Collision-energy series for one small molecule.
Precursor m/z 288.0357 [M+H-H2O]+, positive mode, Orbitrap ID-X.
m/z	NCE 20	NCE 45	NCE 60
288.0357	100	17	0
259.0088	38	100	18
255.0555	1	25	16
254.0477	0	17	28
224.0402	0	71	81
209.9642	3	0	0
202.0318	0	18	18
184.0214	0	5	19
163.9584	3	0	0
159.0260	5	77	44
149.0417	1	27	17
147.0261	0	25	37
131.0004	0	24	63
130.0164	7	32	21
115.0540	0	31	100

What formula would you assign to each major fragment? 159.0260 C10H7S+; 149.0417 C9H9S+; 147.0261 C9H7S+; 130.0164 C4H5ClN3+. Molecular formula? C14H12ClN3OS. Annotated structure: OC(CNc1ncc(Cl)cn1)c1csc2ccccc12.
